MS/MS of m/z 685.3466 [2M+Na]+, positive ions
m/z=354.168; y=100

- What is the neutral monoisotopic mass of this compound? 331.1784
- From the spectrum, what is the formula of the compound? C19H25NO4
- What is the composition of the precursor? C38H50N2NaO8+
- Which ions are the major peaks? 354.168 C19H25NNaO4+
- Instrument: Bruker timsTOF Pro 2
- Energy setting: 20 eV
- Collision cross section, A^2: 270.5
